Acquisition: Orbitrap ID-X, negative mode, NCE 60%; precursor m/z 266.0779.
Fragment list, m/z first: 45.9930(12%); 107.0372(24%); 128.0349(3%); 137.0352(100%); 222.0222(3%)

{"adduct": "[M-H]-", "formula": "C11H13N3O5", "precursor_ion": "C11H12N3O5-", "class": "Carboxylic acids and derivatives / Amino acids, peptides, and analogues", "groups": "carboxylic acid, amide, primary amine, nitro, benzene ring", "smiles": "NC(CCC(=O)Nc1ccc([N+](=O)[O-])cc1)C(=O)O"}
